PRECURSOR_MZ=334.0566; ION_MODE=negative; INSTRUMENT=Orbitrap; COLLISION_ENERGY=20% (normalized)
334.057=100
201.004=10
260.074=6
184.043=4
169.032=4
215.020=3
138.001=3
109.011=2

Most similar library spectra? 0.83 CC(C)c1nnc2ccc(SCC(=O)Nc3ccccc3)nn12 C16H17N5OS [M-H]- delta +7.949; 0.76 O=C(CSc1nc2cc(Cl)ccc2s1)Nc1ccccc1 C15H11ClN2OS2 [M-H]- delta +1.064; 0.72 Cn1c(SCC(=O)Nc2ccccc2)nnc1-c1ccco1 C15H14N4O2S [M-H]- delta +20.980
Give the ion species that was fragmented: [M-H]-
Candidate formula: C16H17NO3S2
Assign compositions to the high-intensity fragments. 184.043 C8H10NO2S-, 169.032 C8H9O2S-
Top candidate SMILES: CCOC(=O)c1sc(NC(=O)CSc2ccccc2)cc1C
